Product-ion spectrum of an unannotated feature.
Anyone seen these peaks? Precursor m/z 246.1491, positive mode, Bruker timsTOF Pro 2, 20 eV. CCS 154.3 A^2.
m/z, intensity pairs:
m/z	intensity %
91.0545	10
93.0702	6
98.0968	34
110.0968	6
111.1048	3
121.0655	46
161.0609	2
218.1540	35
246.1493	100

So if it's [M+H-NH3]+, the molecule itself is 246.1491 + 16.0193 = 262.1684 Da.
Within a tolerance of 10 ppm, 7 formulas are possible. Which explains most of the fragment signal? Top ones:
C15H22N2O2 +0.9 ppm, 100%
C12H23FN2O3 -3.4 ppm, 59%
C10H23ClN6 +4.2 ppm, 68%
C8H19FN8O +6.8 ppm, 99%
m/z 161.0609 cannot arise from C8H19FN8O, but from C15H22N2O2 it is readily C10H9O2+.
Fragments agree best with C15H22N2O2, which has 6 rings plus double bonds and a +0.9 ppm error.
Working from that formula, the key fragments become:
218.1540 C14H20NO+, loss of carbon monoxide (CO)
121.0655 C8H9O+, loss of C7H11NO
98.0968 C6H12N+, loss of C9H8O2
93.0702 C7H9+, loss of C8H11NO2
91.0545 C7H7+, loss of C8H13NO2; benzyl/tropylium
Which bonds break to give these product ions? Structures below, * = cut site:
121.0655 *COc1cccc(C*)c1
98.0968 *N1CCC(C)CC1
93.0702 *Cc1cccc(*)c1
91.0545 *Cc1cccc(*)c1
Our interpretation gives {3-[2-(4-methylpiperidin-1-yl)-2-oxoethoxy]benzyl}amine (C15H22N2O2): CC1CCN(C(=O)COc2cccc(CN)c2)CC1
A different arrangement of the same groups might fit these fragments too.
